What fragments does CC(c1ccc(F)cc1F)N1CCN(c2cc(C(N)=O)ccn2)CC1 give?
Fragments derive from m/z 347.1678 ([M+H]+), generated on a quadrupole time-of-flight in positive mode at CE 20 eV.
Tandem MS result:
<p m="141.0519" h="52"/> (C8H7F2+); <p m="164.0825" h="12"/> (C8H10N3O+); <p m="205.1091" h="5"/> (C10H13N4O+); <p m="207.1252" h="100"/> (C10H15N4O+); <p m="327.1620" h="3"/> (C18H20FN4O+); <p m="347.1682" h="34"/> (C18H21F2N4O+)
CCS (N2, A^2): 184.3
